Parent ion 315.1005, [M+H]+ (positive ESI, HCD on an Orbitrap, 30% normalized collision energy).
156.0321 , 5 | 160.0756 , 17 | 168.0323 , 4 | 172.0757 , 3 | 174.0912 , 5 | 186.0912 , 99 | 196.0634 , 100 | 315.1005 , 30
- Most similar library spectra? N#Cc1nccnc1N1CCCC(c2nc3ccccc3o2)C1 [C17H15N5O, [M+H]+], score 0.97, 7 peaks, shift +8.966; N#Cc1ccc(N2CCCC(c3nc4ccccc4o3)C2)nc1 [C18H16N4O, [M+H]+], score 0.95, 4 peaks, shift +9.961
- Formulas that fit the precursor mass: C16H15ClN4O (-0.7 ppm), C12H24FO2PS2 (-2.3 ppm), C14H19FN2OS2 (+3.0 ppm); 31 CHNOPSFCl formulas within 5 ppm
- Based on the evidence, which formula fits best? C16H15ClN4O
- RDB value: 11
- What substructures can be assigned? benzene ring, piperidine, pyrimidine, aryl chloride
- Structural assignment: Clc1cnc(N2CCCC(c3nc4ccccc4o3)C2)nc1
